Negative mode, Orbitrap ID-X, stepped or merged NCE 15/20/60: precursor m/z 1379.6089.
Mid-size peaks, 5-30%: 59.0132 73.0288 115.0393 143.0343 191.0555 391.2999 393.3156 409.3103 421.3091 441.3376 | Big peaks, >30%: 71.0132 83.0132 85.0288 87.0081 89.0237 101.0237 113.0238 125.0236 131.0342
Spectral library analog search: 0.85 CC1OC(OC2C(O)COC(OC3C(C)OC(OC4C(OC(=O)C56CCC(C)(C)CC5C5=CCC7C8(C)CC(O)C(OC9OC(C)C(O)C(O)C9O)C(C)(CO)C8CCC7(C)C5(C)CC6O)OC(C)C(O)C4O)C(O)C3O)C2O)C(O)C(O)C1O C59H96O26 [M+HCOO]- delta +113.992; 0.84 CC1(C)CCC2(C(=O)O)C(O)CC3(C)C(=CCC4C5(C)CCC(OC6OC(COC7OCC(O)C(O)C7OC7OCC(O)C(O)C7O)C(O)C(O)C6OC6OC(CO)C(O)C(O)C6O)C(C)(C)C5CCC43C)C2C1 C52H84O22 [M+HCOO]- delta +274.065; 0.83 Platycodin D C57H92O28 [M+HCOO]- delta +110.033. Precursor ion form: [M+HCOO]-. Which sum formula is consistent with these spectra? C63H98O30. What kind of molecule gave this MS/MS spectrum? Lipids and lipid-like molecules > Prenol lipids > Triterpenoids. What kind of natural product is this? Terpenoids / Triterpenoids. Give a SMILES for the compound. CC1OC2OC3C(OCC(O)C3O)OC(=O)C34CCC(C)(C)CC3C3=CCC5C6(C)CC(O)C(OC7OC(CO)C(O)C(O)C7OC7OCC(OC(=O)CC(C)(O)CC(=O)OC1C(OC1OCC(O)C(O)C1O)C2O)C(O)C7O)C(C)(CO)C6CCC5(C)C3(C)CC4O. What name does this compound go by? Tubeimoside II.
